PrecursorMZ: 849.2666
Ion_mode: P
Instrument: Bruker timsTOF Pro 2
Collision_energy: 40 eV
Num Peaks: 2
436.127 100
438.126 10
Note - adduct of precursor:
[2M+Na]+
Top-ranked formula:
C19H22F3N3O2S
Determine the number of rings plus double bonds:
9
